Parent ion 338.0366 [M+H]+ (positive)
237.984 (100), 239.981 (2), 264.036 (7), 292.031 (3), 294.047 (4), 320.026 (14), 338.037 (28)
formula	C14H12ClN3O3S
smiles	O=C(O)C1(C(=O)Nc2nnc(-c3ccccc3Cl)s2)CCC1
instrument	Bruker timsTOF Pro 2
collision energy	20 eV
ccs	174.9
